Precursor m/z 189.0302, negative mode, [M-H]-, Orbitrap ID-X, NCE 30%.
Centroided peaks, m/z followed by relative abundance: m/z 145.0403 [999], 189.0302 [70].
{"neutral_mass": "190.0378", "formula": "C9H6N2O3", "fragments": "145.0403 C8H5N2O-", "neutral_losses": "CO2 (carbon dioxide) to 145.0403", "class": "Organoheterocyclic compounds > Diazanaphthalenes", "name": "4-HYDROXY-1,6-NAPHTHYRIDINE-3-CARBOXYLIC ACID", "smiles": "O=C(O)c1c[nH]c2ccncc2c1=O"}
